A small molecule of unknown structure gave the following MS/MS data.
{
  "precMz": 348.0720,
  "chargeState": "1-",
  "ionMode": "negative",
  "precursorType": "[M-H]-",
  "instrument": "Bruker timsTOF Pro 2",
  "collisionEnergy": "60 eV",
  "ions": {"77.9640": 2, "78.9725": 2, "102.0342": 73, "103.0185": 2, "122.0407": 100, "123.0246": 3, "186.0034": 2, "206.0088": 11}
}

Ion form [M-H]-; neutral M computed as 348.0720 + 1.0073 = 349.0793.
100 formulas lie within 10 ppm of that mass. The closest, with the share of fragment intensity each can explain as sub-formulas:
C16H14F2N3O2P +0.3 ppm, 99%
C14H17F2NO5S -0.8 ppm, 98%
C17H16FNO4S +2.5 ppm, 100%
C17H19NO3S2 -3.9 ppm, 100%
Fragment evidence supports C14H17F2NO5S and C17H19NO3S2 equally; accepted formula C14H17F2NO5S at -0.8 ppm with RDBE 6.
What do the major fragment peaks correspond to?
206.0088 C7H6F2NO2S-, loss of C7H10O3
102.0342 C7H4N-, loss of C7H12F2O5S
What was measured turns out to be O=C(O)C1(CNS(=O)(=O)c2ccc(C(F)F)cc2)CCOCC1, i.e. C14H17F2NO5S.
